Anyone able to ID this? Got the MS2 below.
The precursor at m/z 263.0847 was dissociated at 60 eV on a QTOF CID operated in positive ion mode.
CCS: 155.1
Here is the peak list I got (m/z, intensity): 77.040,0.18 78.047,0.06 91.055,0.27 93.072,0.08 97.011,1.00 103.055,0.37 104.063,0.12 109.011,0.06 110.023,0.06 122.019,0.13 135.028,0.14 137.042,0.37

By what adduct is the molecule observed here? [M+H]+. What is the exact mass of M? 262.0776. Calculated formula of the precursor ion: C13H15N2O2S+. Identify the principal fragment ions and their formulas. 137.042 C8H9S+, 135.028 C8H7S+, 97.011 C5H5S+. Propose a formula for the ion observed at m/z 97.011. C5H5S+. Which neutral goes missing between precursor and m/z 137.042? C5H6N2O2. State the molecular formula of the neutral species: C13H14N2O2S. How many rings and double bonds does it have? 8. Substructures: amide; thiophene. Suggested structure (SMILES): Cc1ocnc1C(=O)NC1CCCc2sccc21. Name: 5-methyl-N-(4,5,6,7-tetrahydro-1-benzothiophen-4-yl)-1,3-oxazole-4-carboxamide.
